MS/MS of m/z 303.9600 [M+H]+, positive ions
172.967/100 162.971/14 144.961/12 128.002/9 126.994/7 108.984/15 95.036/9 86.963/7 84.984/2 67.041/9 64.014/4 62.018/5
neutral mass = 302.9524
candidate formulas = C11H7Cl2NO3S (+1.2 ppm), C7H8ClFNO5PS (-2.0 ppm), C8H3F5NO2PS (-5.0 ppm); 19 CHNOPSFCl formulas within 5 ppm
formula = C11H7Cl2NO3S
precursor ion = C11H8Cl2NO3S+
fragments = 144.961 C6H3Cl2+, 108.984 C6H2Cl+, 67.041 C4H5N+
smiles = O=c1ccccn1S(=O)(=O)c1cc(Cl)ccc1Cl
instrument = Orbitrap ID-X
collision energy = 60% (normalized)
